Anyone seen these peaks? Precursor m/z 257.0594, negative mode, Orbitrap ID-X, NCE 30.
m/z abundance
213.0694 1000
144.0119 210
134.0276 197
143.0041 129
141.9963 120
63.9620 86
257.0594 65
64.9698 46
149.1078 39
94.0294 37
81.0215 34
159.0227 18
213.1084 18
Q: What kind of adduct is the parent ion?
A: [M-H]-
Q: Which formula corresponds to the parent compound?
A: C10H14N2O4S
Q: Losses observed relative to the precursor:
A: CO2 (carbon dioxide) to 213.0694
Q: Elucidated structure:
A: Cn1cc(S(=O)(=O)N2CCCC2)cc1C(=O)O
